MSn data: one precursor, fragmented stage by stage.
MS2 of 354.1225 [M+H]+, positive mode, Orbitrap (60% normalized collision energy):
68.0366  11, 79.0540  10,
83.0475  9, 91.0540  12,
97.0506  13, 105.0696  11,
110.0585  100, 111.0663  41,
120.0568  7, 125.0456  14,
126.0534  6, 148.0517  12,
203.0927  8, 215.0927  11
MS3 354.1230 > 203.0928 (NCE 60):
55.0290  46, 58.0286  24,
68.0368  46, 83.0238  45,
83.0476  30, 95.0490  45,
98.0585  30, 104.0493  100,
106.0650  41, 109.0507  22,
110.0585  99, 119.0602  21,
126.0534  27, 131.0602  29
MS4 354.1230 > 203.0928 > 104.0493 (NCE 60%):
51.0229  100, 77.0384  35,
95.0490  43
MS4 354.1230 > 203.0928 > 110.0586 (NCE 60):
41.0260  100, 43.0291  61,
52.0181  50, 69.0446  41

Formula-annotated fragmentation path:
C14H20N5O4S+ -(C4H9NO3S)-> C10H11N4O+ -(C6H5O)-> C4H6N4+
FORMULA: C14H19N5O4S
NAME: Gefapixant
SMILES: O=S(N)(=O)c1cc(Oc2cnc(N)nc2N)c(C(C)C)cc1OC
